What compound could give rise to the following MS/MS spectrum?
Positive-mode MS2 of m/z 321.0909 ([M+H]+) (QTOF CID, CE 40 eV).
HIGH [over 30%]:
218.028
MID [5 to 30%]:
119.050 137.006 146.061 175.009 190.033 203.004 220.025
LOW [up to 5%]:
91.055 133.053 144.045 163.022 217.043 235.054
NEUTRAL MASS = 320.0831
FORMULA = C15H16N2O4S
RDBE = 9
SMILES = c1(OC)ccccc1-c1nc(C(=O)NCCC(=O)OC)cs1
